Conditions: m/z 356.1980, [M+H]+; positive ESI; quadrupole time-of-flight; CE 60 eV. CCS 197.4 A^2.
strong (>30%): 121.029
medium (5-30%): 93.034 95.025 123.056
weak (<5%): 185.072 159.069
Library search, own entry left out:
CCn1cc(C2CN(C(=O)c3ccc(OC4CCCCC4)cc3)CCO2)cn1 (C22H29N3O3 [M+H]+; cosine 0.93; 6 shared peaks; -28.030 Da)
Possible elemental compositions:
C14H31Cl2N5O (+0.4 ppm), C20H25N3O3 (+3.2 ppm), C17H29ClF3NO (+4.9 ppm); 42 CHNOPSFCl formulas within 10 ppm
What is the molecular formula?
C20H25N3O3
Interpreted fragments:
123.056 C6H7N2O+; 121.029 C7H5O2+; 95.025 C4H3N2O+; 93.034 C6H5O+
Common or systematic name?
4-[4-(cyclopropylmethoxy)benzoyl]-2-(1-ethyl-1H-pyrazol-4-yl)morpholine
Compound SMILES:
CCn1cc(C2CN(C(=O)c3ccc(OCC4CC4)cc3)CCO2)cn1
